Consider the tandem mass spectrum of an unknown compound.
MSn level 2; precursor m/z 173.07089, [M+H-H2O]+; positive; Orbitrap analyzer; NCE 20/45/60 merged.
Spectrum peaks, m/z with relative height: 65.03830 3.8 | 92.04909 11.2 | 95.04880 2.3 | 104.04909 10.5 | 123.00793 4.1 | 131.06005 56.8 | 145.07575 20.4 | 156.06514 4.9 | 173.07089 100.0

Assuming [M+H-H2O]+, subtracting the adduct gives 173.07089 + 17.0033 = 190.0742 Da for the neutral.
Within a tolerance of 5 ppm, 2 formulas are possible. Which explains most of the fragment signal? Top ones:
C10H10N2O2 -0.3 ppm, 92%
The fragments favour C10H10N2O2 (-0.3 ppm; RDBE 7).
The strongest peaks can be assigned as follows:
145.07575 C9H9N2+, loss of carbon monoxide (CO)
131.06005 C8H7N2+, loss of C2H2O
Product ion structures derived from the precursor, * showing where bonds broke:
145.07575 *CCc1nc2ccccc2[nH]1
131.06005 *Cc1nc2ccccc2[nH]1
Compound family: Benzimidazoles
Taken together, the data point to Procodazole (C10H10N2O2; O=C(O)CCc1nc2ccccc2[nH]1).
Remember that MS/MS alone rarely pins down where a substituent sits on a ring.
